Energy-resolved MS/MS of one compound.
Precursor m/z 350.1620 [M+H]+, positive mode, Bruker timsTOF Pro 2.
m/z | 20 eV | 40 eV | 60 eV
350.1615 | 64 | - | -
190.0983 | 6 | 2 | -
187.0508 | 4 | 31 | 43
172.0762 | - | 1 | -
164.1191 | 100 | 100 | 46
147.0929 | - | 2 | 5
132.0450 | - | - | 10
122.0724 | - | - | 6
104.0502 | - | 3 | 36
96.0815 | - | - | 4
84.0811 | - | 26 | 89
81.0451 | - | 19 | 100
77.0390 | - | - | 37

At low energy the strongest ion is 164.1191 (C9H14N3+), but at high energy 81.0451 (C4H5N2+) outgrows it.
Annotate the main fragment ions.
187.0508 C10H7N2O2+, 164.1191 C9H14N3+, 104.0502 C7H6N+, 84.0811 C5H10N+, 81.0451 C4H5N2+, 77.0390 C6H5+
What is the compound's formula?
C19H19N5O2
Proposed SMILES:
n1c(C(=O)N2CCCCC2c2ncccn2)c(O)cn1-c1ccccc1
